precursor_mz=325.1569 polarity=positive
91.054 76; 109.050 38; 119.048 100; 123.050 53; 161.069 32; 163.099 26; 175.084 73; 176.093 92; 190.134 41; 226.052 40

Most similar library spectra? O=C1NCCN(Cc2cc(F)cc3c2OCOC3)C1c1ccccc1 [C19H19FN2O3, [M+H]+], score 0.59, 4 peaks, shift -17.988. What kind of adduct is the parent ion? [M+Na]+. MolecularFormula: C14H26N2O3S. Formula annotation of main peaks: 176.093 C8H13N2NaO+, 175.084 C8H12N2NaO+, 119.048 C6H8NaO+. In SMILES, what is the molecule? C=CCN1CCC(N(C)S(=O)(=O)CCC(C)(C)C)C1=O. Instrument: Bruker timsTOF Pro 2. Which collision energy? 40 eV. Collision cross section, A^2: 182.6.
